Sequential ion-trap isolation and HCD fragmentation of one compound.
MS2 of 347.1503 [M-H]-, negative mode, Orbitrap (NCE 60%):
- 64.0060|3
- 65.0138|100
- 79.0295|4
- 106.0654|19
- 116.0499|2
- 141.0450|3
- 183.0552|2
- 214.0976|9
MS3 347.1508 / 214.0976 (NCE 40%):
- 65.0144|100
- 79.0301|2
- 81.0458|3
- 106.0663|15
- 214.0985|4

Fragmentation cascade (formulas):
C20H19N4O2-, minus C8H7NO gives C12H12N3O-
formula	C20H20N4O2
name	1-methyl-N~3~,N~5~-bis(2-methylphenyl)-1H-pyrazole-3,5-dicarboxamide
smiles	Cc1ccccc1NC(=O)c1cc(C(=O)Nc2ccccc2C)n(C)n1
